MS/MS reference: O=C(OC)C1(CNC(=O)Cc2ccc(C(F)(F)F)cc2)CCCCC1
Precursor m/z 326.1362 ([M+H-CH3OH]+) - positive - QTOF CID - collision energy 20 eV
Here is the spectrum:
m/z	I
95.0857	0.13
112.1125	0.31
204.0640	0.16
216.0633	0.04
298.1420	1.00
326.1368	0.10
Collision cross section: 175.1
